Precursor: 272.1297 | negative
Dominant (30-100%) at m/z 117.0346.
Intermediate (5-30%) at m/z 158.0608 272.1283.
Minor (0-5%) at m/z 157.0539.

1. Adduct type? [M-H]-
2. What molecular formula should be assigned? C16H19NO3
3. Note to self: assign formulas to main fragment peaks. 158.0608 C10H8NO-, 157.0539 C10H7NO-, 117.0346 C8H5O-
4. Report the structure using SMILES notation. CC1CN(Cc2coc3ccccc23)CC1(C)C(=O)O
5. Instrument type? Bruker timsTOF Pro 2
6. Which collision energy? 40 eV
7. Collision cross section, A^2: 170.0
